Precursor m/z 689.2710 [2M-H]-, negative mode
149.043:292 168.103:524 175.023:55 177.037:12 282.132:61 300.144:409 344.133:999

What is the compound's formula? C19H23NO3S
For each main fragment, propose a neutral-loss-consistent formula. 344.133 C19H22NO3S-, 300.144 C18H22NOS-, 282.132 C18H20NS-, 175.023 C10H7OS-, 168.103 C9H14NO2-, 149.043 C9H9S-
Functional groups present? carboxylic acid; amide; thioether; benzene ring; piperidine
Proposed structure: O=C(O)C1CCN(C(=O)C2CCSc3ccccc32)C2CCCC12
Instrument: Bruker timsTOF Pro 2
Which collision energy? 60 eV
Collision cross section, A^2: 260.5
